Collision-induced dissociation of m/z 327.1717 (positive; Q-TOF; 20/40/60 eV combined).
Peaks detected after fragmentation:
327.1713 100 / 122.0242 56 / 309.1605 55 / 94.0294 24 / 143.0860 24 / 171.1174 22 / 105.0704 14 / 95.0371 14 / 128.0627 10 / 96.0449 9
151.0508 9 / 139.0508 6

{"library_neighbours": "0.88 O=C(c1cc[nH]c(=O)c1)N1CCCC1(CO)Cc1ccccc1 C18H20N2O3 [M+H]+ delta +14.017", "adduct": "[M+H]+", "formula": "C19H22N2O3", "precursor_ion": "C19H23N2O3+", "fragments": "309.1605 C19H21N2O2+; 122.0242 C6H4NO2+; 94.0294 C5H4NO+", "rdbe": "10", "groups": "amide; alcohol; benzene ring; pyridine; piperidine", "smiles": "Cc1cccc(CC2(O)CCN(C(=O)c3cc[nH]c(=O)c3)CC2)c1"}
